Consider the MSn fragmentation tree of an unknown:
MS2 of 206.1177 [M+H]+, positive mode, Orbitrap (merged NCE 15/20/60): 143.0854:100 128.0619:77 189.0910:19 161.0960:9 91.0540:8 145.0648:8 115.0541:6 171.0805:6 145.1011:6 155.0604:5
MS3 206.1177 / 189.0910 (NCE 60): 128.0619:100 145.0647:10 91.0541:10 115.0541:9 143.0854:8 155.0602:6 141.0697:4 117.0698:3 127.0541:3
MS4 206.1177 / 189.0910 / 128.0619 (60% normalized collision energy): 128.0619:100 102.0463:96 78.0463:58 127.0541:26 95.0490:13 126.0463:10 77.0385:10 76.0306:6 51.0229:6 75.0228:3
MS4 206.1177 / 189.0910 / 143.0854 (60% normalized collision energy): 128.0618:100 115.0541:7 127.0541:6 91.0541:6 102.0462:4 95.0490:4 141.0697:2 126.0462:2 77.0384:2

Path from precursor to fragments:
C12H16NO2+, minus H3N gives C12H13O2+, minus C2H5O2 gives C10H8+
C12H16NO2+, minus H3N gives C12H13O2+, minus CH2O2 gives C11H11+
Formula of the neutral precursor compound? C12H15NO2. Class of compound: Carboxylic acids and derivatives. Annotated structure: c1cccc2c1CCCCC2(N)C(=O)O. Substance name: 5-Amino-6,7,8,9-tetrahydro-5H-benzocycloheptene-5-carboxylic acid.
